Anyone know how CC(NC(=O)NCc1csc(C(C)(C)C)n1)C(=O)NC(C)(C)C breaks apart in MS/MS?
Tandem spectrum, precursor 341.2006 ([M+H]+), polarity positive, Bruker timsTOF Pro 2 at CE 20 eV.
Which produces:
strong (>30%): 341.201 [C16H29N4O2S+] 268.112 [C12H18N3O2S+] 240.117 [C11H18N3OS+] 197.075 [C9H13N2OS+] 145.134 [C7H17N2O+]
medium (5-30%): 171.095 [C8H15N2S+] 154.069 [C8H12NS+] 115.051 [C4H7N2O2+] 89.072 [C3H9N2O+]
weak (<5%): 171.113 [C8H15N2O2+]
Ion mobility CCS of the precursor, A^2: 187.8
